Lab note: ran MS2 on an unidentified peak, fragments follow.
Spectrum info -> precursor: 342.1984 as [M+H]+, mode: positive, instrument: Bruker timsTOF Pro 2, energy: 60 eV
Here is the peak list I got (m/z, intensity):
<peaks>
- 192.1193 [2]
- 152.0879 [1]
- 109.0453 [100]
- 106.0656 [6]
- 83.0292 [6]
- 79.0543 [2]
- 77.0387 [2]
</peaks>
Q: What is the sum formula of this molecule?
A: C20H24FN3O
Q: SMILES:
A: Cc1cccc(CNC(=O)C2CCCN(Cc3cccc(F)c3)C2)n1
